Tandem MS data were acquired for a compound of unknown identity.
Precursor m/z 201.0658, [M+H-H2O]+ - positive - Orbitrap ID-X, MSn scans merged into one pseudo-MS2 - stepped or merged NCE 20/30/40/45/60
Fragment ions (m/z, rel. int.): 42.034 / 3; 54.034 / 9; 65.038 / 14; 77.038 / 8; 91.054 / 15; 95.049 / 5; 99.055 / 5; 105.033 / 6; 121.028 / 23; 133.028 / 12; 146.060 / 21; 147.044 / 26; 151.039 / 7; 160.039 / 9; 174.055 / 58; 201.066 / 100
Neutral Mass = 218.0691
Precursor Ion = C11H9N2O2+
Fragments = 121.028 C7H5O2+; 77.038 C6H5+; 65.038 C5H5+
Formula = C11H10N2O3
Rdbe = 8
Smiles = Cn1cc(Oc2ccccc2C(=O)O)cn1
